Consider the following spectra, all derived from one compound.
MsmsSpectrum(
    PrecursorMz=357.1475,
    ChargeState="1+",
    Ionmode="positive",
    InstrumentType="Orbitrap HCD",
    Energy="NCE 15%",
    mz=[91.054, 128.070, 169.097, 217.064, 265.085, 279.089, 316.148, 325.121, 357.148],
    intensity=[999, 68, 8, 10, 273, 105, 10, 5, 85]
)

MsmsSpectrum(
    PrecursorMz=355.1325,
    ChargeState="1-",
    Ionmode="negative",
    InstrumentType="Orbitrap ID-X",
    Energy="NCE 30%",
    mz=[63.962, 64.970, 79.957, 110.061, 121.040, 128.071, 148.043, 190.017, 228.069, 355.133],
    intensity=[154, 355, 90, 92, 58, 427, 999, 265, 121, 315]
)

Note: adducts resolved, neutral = 356.1402 from 357.1475 as [M+H]+, 356.1398 from 355.1325 as [M-H]-.
Which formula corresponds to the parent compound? C16H24N2O5S
Assign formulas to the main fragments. from the [M+H]+ precursor, 265.085 C9H17N2O5S+, 128.070 C6H10NO2+, 91.054 C7H7+
Proposed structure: COCCN(Cc1ccccc1)S(=O)(=O)N1CCC(C(=O)O)CC1
